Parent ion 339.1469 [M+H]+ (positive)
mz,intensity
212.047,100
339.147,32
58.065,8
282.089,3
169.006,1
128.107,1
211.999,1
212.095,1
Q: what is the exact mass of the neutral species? 338.1397
Q: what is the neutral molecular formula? C17H23ClN2O3
Fragmentation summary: 212.047 C10H11ClNO2+; 58.065 C3H8N+
Annotated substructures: amide; methoxy; tertiary amine; benzene ring; piperidine; aryl chloride
Canonical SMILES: O=C(c1ccc(OC)c(Cl)c1)N1CCOC12CCN(CC)CC2
Which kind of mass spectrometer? Orbitrap ID-X
Collision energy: NCE 20%
